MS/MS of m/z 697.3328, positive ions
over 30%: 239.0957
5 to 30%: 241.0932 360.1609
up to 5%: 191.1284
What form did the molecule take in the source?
[2M+Na]+
State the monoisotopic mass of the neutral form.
337.1712
Predicted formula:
C18H27NO3S
What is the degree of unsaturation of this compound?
6
MS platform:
Bruker timsTOF Pro 2
Energy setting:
60 eV
CCS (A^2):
272.9
